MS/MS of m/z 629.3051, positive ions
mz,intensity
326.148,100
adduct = [2M+Na]+
formula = C16H21N3O3
smiles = CNC(=O)CNC(=O)C1CCN(c2ccc(C)c(C)c2)C1=O
instrument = Bruker timsTOF Pro 2
collision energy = 20/40/60 eV combined
ccs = 238.4
